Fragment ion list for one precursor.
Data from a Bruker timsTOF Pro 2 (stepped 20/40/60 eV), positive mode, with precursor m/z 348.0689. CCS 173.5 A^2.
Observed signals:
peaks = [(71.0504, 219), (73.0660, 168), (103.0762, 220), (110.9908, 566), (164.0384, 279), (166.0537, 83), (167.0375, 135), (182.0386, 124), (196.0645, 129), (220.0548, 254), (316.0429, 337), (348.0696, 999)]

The [M+H]+ assignment implies a neutral mass of 348.0689 - 1.0073 = 347.0616 Da.
Elemental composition C12H17N3O5S2 (+1.9 ppm, RDBE 6), picked from 101 formulas within 10 ppm.
Explained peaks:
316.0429 C11H14N3O4S2+, loss of methanol (CH4O)
196.0645 C6H14NO4S+, loss of C6H4N2OS
167.0375 C5H11O4S+, loss of C7H7N3OS
164.0384 C5H10NO3S+, loss of C7H8N2O2S
103.0762 C5H11O2+, loss of C7H7N3O3S2
73.0660 C4H9O+, loss of C8H9N3O4S2
71.0504 C4H7O+, loss of C8H11N3O4S2
Observed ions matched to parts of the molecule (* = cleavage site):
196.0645 *CNS(=O)(=O)C(COC)COC
167.0375 *S(=O)(=O)C(COC)COC
103.0762 *C(COC)COC
Confirmed: COCC(COC)S(=O)(=O)NCc1noc(-c2cccs2)n1 (C12H17N3O5S2).
Be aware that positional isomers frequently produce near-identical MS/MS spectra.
